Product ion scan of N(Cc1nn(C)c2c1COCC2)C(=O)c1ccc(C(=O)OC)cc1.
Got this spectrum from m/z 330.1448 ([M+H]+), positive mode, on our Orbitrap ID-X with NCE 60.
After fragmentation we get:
above 30% of base peak at m/z 70.0649	121.0757 [C7H9N2+]	131.0603 [C8H7N2+]	151.0864 [C8H11N2O+].
5-30% at m/z 42.0338 [C2H4N+]	58.0650	68.0491.
